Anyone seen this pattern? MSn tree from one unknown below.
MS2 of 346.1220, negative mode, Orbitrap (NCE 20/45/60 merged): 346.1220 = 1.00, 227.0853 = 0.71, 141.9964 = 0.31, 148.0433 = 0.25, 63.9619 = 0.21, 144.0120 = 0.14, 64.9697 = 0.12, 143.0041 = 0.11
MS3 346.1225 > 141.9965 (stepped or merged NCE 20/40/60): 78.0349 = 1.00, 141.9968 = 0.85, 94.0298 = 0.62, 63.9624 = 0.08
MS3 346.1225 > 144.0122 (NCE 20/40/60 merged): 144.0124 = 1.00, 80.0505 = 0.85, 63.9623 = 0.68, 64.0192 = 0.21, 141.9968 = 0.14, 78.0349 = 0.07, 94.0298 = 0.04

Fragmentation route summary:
C17H20N3O3S- -(C12H16N2O)-> C5H4NO2S-
C17H20N3O3S- -(C12H14N2O)-> C5H6NO2S-
Q: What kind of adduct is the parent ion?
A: [M-H]-
Q: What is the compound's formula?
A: C17H21N3O3S
Q: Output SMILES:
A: Cn1cc(S(=O)(=O)N2CCCCC2)cc1C(=O)Nc1ccccc1
Q: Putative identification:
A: 1-METHYL-N-PHENYL-4-(PIPERIDINE-1-SULFONYL)-1H-PYRROLE-2-CARBOXAMIDE
